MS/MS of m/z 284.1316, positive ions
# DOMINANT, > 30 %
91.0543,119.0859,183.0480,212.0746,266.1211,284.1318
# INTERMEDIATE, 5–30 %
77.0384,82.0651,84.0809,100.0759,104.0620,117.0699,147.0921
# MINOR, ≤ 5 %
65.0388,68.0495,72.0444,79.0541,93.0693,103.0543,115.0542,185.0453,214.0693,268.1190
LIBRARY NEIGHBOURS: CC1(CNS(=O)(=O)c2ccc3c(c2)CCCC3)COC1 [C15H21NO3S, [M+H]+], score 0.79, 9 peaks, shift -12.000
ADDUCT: [M+H]+
FORMULA: C14H21NO3S
PRECURSOR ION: C14H22NO3S+
FRAGMENTS: 183.0480 C9H11O2S+, 119.0859 C9H11+, 91.0543 C7H7+
DIAGNOSTIC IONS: 91.0543 = benzyl/tropylium; 84.0809 = tetrahydropyridinium (piperidine type); 77.0384 = phenyl
SMILES: CCCc1ccc(S(=O)(=O)N2CCC(O)CC2)cc1
INSTRUMENT: Bruker timsTOF Pro 2
COLLISION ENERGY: stepped 20/40/60 eV
CCS: 165.4
